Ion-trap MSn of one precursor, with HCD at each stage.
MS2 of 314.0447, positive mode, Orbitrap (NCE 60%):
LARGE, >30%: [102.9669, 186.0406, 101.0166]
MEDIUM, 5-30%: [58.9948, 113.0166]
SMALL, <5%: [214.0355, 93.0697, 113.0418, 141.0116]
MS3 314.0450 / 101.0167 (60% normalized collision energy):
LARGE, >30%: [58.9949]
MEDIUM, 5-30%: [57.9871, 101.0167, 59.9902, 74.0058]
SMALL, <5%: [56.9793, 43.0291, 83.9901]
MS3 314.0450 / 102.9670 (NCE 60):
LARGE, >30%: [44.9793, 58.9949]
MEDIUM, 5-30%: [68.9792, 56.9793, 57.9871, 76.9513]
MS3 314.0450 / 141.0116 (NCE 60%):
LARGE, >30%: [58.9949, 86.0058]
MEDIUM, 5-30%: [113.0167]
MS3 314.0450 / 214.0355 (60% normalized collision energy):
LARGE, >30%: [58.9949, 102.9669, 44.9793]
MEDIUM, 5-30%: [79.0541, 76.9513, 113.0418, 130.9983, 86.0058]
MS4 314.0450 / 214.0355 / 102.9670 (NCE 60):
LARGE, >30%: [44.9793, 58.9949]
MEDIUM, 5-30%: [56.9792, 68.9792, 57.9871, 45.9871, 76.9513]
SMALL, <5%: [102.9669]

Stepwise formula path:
C12H16N3OS3+, minus C9H11NOS2 gives C3H5N2S+
C12H16N3OS3+, minus C7H11NS2 gives C5H5N2OS+
C12H16N3OS3+, minus C3H4N2S gives C9H12NOS2+
Q: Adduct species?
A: [M+H]+
Q: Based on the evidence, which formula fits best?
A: C12H15N3OS3
Q: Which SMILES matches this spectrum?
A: CC(C)(C)c1csc(SCC(=O)Nc2nccs2)n1
Q: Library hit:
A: 2-[(4-tert-butyl-1,3-thiazol-2-yl)sulfanyl]-N-(1,3-thiazol-2-yl)acetamide
